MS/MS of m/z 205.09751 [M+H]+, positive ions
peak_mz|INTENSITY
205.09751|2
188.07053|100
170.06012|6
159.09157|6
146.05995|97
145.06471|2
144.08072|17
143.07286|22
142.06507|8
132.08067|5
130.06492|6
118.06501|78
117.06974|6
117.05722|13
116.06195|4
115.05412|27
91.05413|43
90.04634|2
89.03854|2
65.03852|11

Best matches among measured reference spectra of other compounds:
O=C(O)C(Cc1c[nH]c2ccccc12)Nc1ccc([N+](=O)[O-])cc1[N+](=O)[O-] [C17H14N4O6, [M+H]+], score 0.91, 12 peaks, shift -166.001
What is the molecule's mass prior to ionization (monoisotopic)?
204.0899
From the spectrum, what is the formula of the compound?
C11H12N2O2
Identify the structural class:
Indoles and derivatives / Indolyl carboxylic acids and derivatives
Resolved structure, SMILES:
NC(Cc1c[nH]c2ccccc12)C(=O)O
Compound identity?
L-tryptophan
Which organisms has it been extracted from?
Atractylodes lancea, Solanum lycopersicum and 30 more
Which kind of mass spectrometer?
Orbitrap ID-X, MSn scans merged into one pseudo-MS2
Collision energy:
merged NCE 15/20/40/60
